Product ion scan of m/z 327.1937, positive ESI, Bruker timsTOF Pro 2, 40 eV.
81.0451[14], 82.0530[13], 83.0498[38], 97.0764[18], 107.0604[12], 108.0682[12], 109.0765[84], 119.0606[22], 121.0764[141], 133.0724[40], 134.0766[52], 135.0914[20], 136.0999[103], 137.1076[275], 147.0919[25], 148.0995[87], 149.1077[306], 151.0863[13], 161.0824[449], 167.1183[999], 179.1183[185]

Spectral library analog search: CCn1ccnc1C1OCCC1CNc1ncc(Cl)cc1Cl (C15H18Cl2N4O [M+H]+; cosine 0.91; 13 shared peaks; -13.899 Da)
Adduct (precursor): [M+H]+
Give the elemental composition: C17H22N6O
Q: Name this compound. 3-({[(2R,3S)-2-(1-ethyl-1H-imidazol-2-yl)oxolan-3-yl]methyl}amino)-5,6-dimethylpyridazine-4-carbonitrile
Structure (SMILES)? Cc1nnc(NCC2CCOC2c2nccn2CC)c(C#N)c1C
